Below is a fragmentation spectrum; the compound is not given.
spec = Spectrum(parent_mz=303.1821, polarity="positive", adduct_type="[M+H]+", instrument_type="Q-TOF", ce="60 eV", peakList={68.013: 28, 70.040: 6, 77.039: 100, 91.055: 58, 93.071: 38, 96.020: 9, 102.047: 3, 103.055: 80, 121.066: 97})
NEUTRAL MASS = 302.1743
PRECURSOR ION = C16H23N4O2+
FRAGMENTS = 121.066 C8H9O+, 103.055 C8H7+, 93.071 C7H9+, 91.055 C7H7+, 77.039 C6H5+
DIAGNOSTIC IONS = 91.055 = benzyl/tropylium, 77.039 = phenyl
FORMULA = C16H22N4O2
RDBE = 8
GROUPS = amide; benzene ring
SMILES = CCn1nncc1C(=O)NC(C)c1ccc(OC(C)C)cc1
